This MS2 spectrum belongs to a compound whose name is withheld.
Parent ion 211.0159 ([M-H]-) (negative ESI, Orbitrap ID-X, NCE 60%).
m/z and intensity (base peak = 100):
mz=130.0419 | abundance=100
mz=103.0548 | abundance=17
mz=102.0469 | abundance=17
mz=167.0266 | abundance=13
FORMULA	C10H9ClO3
SMILES	O=C(O)C1CCOc2c(Cl)cccc21
